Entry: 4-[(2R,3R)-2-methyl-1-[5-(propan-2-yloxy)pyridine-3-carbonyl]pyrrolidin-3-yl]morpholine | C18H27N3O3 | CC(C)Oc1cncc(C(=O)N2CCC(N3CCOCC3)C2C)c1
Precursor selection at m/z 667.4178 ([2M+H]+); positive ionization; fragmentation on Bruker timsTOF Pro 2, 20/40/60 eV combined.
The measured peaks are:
169.134[0.07] [C9H17N2O+]
292.166[0.36] [C15H22N3O3+]
334.214[1.00] [C18H28N3O3+]
